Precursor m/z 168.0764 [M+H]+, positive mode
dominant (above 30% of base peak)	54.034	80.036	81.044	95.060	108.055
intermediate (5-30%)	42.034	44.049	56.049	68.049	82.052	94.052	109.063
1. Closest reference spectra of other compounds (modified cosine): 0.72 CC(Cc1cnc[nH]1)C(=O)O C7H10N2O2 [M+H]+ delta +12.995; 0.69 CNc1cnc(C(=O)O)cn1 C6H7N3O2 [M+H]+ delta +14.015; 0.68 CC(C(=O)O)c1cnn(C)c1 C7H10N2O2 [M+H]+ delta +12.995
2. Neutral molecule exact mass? 167.0695
3. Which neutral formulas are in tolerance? C7H9N3O2 (-2.1 ppm)
4. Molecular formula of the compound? C7H9N3O2
5. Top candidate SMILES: CN(CC(=O)O)c1cnccn1
6. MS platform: Orbitrap ID-X
7. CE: NCE 60%
